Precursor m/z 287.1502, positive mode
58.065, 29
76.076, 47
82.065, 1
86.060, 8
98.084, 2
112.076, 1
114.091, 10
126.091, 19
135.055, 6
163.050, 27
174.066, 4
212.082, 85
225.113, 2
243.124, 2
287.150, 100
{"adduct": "[M+H]+", "candidate_formulas": "C15H18N4O2 (-0.2 ppm), C7H20ClFN8O (-1.2 ppm), C15H26OS2 (+1.5 ppm), C8H18N10S (-2.6 ppm), C10H19ClN8 (+2.8 ppm); 12 CHNOPSFCl formulas within 5 ppm", "formula": "C15H18N4O2", "fragments": "212.082 C12H10N3O+; 76.076 C3H10NO+; 58.065 C3H8N+", "smiles": "Cc1nc(C(=O)N2CC3OCCN(C)C3C2)ccc1C#N", "instrument": "Orbitrap ID-X", "collision_energy": "NCE 20"}
